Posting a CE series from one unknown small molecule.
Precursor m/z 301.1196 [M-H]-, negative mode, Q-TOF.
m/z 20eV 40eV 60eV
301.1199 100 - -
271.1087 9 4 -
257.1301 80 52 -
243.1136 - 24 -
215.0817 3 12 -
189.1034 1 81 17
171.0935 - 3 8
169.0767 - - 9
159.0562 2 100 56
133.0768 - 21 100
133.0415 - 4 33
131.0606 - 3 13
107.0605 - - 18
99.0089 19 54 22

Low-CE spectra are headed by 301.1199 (C16H17N2O4-); high-CE spectra are headed by 133.0768 (C8H9N2-).
Question: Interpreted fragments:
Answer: 257.1301 C15H17N2O2-; 243.1136 C14H15N2O2-; 215.0817 C12H11N2O2-; 189.1034 C11H13N2O-; 159.0562 C9H7N2O-; 133.0768 C8H9N2-; 133.0415 C7H5N2O-; 131.0606 C8H7N2-
Question: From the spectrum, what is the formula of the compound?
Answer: C16H18N2O4
Question: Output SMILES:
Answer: O=C(O)C1CC(=O)N(c2cccc(N3CCCCC3=O)c2)C1
